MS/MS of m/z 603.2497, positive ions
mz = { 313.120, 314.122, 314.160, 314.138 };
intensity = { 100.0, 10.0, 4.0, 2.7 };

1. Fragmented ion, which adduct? [2M+Na]+
2. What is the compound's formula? C12H22N2O4S
3. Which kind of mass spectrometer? Bruker timsTOF Pro 2
4. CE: 60 eV
5. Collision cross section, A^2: 230.5
